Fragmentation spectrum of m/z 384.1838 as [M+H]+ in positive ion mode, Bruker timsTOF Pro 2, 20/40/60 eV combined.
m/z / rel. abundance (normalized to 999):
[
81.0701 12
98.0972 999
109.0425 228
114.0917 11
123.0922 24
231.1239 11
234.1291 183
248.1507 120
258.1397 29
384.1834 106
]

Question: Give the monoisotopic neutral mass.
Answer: 383.1758
Question: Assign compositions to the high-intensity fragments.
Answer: 248.1507 C12H18N5O+; 234.1291 C14H17FNO+; 98.0972 C6H12N+
Question: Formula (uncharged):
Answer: C20H22FN5O2
Question: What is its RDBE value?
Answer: 12
Question: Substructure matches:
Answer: amide; benzene ring; pyrazole; aryl fluoride
Question: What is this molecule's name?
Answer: 2-(2-fluorophenyl)-1-{2-[5-(1-methyl-1H-pyrazol-4-yl)-1,2,4-oxadiazol-3-yl]azepan-1-yl}ethan-1-one
Question: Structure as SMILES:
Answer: Cn1cc(-c2nc(C3CCCCCN3C(=O)Cc3ccccc3F)no2)cn1
